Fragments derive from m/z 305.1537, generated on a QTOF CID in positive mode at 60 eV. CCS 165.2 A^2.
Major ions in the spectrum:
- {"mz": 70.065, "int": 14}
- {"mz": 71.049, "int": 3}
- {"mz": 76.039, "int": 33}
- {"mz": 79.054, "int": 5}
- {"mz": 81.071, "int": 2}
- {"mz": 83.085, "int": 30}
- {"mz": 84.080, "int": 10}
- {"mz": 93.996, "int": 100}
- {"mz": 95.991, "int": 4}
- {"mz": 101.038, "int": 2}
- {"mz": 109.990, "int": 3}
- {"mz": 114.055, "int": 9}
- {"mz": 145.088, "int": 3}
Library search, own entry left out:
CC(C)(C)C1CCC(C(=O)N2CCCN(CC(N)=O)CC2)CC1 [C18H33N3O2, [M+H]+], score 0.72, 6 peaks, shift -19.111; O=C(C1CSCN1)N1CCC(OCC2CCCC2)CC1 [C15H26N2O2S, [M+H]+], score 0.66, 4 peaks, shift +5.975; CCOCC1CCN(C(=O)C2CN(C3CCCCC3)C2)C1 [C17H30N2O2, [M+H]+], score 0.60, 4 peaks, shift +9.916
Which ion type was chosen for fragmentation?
[M+H]+
Which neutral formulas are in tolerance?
C13H24N2O4S (+2.5 ppm), C10H23ClF2N4O2 (-4.4 ppm), C11H21FN6OS (-5.7 ppm), C9H17F5N6 (+9.7 ppm); 29 CHNOPSFCl formulas within 10 ppm
Give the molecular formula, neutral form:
C13H24N2O4S
Give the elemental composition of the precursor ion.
C13H25N2O4S+
What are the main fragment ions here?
93.996 CH4NO2S+; 84.080 C5H10N+; 83.085 C6H11+; 76.039 C2H6NO2+; 70.065 C4H8N+
Give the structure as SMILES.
CN(C1CCCCC1)S(=O)(=O)N(CC(=O)O)CC1CC1
Which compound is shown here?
2-{[cyclohexyl(methyl)sulfamoyl](cyclopropylmethyl)amino}acetic acid
